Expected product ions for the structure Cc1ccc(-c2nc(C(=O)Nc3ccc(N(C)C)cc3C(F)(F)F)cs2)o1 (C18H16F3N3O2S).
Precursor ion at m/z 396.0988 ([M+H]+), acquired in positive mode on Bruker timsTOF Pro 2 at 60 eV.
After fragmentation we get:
**High (> 30 %)** 120.045, 192.012 [C9H6NO2S+]
**Mid (5–30 %)** 125.006, 164.017, 171.050, 189.064 [C8H8F3N2+], 216.051
**Low (≤ 5 %)** 190.072, 210.022, 215.043 [C9H6F3N2O+]
